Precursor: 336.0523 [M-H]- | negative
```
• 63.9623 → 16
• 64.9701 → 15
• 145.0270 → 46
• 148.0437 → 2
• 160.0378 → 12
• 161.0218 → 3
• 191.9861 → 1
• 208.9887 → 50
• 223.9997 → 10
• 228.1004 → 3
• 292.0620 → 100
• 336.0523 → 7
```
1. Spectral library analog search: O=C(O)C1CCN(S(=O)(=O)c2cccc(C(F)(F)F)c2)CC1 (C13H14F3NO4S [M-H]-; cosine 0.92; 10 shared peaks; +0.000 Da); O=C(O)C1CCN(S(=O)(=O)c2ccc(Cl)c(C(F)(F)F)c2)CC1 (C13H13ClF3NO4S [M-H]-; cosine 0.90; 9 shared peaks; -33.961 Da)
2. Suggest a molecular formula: C13H14F3NO4S
3. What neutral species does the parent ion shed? CO2 (carbon dioxide) to 292.0620
4. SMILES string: O=C(O)CC1CCCN1S(=O)(=O)c1cccc(C(F)(F)F)c1
5. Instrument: Orbitrap ID-X, MSn scans merged into one pseudo-MS2
6. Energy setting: NCE 15/20/40/60 merged
